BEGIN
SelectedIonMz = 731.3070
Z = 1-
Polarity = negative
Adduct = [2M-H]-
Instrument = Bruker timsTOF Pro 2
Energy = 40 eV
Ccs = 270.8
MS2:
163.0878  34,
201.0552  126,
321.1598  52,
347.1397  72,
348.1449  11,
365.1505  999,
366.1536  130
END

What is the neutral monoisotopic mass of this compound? 366.1580. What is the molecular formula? C21H22N2O4. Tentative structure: CC(=O)N(C)c1cccc(NC(=O)CC2(C(=O)O)Cc3ccccc3C2)c1.
